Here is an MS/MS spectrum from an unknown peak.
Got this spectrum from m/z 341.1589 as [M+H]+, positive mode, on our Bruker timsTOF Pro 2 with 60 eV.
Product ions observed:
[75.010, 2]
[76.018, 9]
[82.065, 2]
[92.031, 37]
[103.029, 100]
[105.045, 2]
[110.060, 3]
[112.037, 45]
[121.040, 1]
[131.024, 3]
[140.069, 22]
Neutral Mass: 340.1511
Precursor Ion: C16H20F3N4O+
Fragments: 112.037 C3H5F3N+; 103.029 C6H3N2+; 92.031 C3H4F2N+
Formula: C16H19F3N4O
Rdbe: 8
Groups: amide, tertiary amine, nitrile, pyridine, pyrrolidine, trifluoromethyl
Smiles: CCN(CC1CCN(C(=O)c2ccc(C#N)cn2)C1)CC(F)(F)F
Name: 6-(3-{[ethyl(2,2,2-trifluoroethyl)amino]methyl}pyrrolidine-1-carbonyl)pyridine-3-carbonitrile
